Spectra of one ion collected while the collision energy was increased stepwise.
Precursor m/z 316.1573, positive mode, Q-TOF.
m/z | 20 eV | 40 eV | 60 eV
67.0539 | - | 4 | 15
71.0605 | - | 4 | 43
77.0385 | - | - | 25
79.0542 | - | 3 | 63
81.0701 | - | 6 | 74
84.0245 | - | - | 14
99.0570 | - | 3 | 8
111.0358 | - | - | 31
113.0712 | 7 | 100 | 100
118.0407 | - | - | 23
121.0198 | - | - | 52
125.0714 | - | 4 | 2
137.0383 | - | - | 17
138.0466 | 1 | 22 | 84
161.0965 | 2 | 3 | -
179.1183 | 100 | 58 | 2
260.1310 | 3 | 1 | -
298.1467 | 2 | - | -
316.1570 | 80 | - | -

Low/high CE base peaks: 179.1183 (C10H15N2O+) / 113.0712 (C5H9N2O+).
Adduct	[M+H]+
Formula	C16H18FN5O
Smiles	CCc1nnc(CC2CCC(Nc3ncc(C#N)cc3F)C2)o1
